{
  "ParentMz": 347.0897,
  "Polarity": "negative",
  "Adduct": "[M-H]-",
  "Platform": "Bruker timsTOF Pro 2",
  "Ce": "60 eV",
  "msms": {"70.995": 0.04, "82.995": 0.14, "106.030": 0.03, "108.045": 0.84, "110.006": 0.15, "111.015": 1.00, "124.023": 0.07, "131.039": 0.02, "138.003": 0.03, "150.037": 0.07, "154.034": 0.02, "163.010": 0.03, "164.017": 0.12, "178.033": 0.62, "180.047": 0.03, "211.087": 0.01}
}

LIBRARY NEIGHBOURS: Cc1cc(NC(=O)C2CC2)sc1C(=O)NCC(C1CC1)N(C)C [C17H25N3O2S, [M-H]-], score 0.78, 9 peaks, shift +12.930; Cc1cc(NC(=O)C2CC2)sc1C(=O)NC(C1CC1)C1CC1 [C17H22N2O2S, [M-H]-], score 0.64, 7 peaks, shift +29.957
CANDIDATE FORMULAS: C17H20N2O2S2 (+1.0 ppm), C10H18ClN8O2P (-2.6 ppm), C13H17F5O5 (-7.6 ppm), C15H19F3N2S2 (+8.0 ppm), C13H18ClFN4O4 (-8.9 ppm); 107 CHNOPSFCl formulas within 10 ppm
FORMULA: C17H20N2O2S2
SMILES: O=C(Nc1cc(C)c(C(=O)N(C)C(C)c2cccs2)s1)C1CC1
